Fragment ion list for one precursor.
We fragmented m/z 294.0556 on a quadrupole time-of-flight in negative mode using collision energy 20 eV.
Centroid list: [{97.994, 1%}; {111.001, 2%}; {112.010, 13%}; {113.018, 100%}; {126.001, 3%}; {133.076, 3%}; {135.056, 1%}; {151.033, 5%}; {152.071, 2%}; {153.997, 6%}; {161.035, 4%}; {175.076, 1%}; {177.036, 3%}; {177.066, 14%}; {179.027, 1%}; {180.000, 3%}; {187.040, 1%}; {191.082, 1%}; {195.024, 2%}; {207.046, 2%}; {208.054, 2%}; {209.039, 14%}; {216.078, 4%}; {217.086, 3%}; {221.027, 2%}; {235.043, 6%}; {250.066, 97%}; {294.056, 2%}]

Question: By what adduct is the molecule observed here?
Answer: [M-H]-
Question: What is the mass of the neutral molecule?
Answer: 295.0627
Question: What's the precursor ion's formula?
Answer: C12H12N3O4S-
Question: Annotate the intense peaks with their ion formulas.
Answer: 250.066 C11H12N3O2S-, 153.997 C6H4NO2S-, 113.018 C4H5N2S-
Question: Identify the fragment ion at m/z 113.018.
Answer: C4H5N2S-
Question: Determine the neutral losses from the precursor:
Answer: CO2 (carbon dioxide) to 250.066
Question: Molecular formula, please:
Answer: C12H13N3O4S
Question: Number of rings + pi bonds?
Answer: 8
Question: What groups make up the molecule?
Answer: carboxylic acid; amide; thiazole
Question: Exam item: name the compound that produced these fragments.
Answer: 2-{[(3-ethyl-5-methyl-1,2-oxazol-4-yl)formamido]methyl}-1,3-thiazole-4-carboxylic acid
Question: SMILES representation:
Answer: c1(C(=O)O)csc(CNC(=O)c2c(CC)noc2C)n1
